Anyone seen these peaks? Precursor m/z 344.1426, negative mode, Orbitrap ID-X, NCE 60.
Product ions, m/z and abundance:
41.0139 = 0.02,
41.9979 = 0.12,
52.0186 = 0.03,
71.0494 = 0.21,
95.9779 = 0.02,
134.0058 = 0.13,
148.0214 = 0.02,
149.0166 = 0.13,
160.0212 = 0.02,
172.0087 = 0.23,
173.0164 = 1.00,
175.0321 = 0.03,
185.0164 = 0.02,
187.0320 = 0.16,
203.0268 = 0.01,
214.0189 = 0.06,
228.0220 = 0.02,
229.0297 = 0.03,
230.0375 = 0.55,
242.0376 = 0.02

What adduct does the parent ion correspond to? [M-H]-. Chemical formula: C18H23N3O2S. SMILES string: CCCCOCCCN1CC(=O)C(c2nc3ccccc3s2)=C1N. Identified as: (Chimeric precursor selection).
